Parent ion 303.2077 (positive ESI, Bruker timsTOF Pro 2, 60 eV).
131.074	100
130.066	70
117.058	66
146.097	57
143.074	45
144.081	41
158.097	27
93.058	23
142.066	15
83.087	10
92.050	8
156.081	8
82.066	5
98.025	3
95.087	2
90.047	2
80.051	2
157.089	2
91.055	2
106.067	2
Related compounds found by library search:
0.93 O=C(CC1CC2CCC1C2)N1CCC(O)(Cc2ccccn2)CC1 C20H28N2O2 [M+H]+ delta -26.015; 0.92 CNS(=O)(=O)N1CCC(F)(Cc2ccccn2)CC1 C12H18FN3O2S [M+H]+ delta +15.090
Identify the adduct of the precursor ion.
[M+H]+
Calculate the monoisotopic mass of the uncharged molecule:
302.1994
Molecular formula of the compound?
C18H26N2O2
Peak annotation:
146.097 C10H12N+; 143.074 C10H9N+; 131.074 C9H9N+; 130.066 C9H8N+; 117.058 C8H7N+
Which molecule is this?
1-{4-hydroxy-4-[(pyridin-2-yl)methyl]piperidin-1-yl}-2,4-dimethylpent-4-en-1-one
Give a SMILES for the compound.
c1ccnc(CC2(O)CCN(C(=O)C(C)CC(=C)C)CC2)c1
